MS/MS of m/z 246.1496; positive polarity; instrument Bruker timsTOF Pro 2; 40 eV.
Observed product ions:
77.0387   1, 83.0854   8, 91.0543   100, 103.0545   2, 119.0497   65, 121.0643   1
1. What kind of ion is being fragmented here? [M+H]+
2. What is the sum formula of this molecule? C15H19NO2
3. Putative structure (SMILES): O=C(NC1CCCCC1)C1Cc2ccccc2O1
